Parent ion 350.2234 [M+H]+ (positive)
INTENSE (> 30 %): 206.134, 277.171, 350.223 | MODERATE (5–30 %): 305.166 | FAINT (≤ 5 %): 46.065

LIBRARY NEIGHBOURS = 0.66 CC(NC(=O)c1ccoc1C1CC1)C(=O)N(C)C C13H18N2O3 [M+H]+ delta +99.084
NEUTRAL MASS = 349.2166
FORMULA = C19H28FN3O2
SMILES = CC(NC(=O)CN1CCC(Cc2cccc(F)c2)CC1)C(=O)N(C)C
INSTRUMENT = Orbitrap ID-X
COLLISION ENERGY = NCE 20
